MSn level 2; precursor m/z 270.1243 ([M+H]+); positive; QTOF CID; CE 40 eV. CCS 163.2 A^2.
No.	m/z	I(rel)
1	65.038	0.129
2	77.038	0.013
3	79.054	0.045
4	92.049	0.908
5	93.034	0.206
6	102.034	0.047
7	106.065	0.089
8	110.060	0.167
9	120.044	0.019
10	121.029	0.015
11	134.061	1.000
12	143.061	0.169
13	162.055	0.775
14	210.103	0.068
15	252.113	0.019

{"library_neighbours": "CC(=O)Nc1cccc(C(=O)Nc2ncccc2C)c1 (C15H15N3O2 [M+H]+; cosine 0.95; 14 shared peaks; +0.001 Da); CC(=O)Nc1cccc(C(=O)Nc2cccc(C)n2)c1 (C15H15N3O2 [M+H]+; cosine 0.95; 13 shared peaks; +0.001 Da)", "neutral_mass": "269.1164", "candidate_formulas": "C9H21Cl2N5 (-1.4 ppm), C12H16FN3O3 (-2.0 ppm), C15H15N3O2 (+2.2 ppm), C9H17F2N3O4 (-6.3 ppm), C11H21ClFNO3 (-8.8 ppm); 18 CHNOPSFCl formulas within 10 ppm", "formula": "C15H15N3O2", "smiles": "CC(=O)Nc1cccc(C(=O)Nc2ccc(C)cn2)c1"}
